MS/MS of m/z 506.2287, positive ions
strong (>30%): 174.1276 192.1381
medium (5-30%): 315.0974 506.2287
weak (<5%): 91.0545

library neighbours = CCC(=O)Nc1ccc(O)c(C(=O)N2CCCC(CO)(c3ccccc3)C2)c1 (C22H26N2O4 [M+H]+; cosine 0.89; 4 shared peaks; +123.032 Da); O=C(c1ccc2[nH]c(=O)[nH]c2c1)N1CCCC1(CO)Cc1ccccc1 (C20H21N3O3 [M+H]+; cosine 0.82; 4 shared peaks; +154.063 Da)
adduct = [M+H]+
formula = C28H31N3O6
fragments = 315.0974 C16H15N2O5+, 192.1381 C12H18NO+, 174.1276 C12H16N+
diagnostic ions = 91.0545 = benzyl/tropylium
class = Organoheterocyclic compounds > Piperidines > Benzylpiperidines
smiles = COC(=O)C1=C(C)NC(C)=C(C(=O)OC2CCCN(Cc3ccccc3)C2)C1c1cccc([N+](=O)[O-])c1
name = Benidipine
instrument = Orbitrap ID-X
collision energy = NCE 20%
